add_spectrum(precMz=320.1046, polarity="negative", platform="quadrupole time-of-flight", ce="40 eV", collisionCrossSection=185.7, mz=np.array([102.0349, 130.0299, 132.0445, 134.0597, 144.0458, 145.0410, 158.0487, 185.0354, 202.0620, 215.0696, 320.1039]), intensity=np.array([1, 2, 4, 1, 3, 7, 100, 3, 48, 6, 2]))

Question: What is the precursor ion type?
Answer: [M-H]-
Question: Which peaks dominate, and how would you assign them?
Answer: 202.0620 C10H8N3O2-; 158.0487 C9H6N2O-; 145.0410 C8H5N2O-; 144.0458 C9H6NO-; 132.0445 C8H6NO-
Question: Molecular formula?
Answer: C18H15N3O3
Question: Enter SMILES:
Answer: CNC(=O)c1cccc(C(=O)Nc2cc(-c3ccccc3)on2)c1
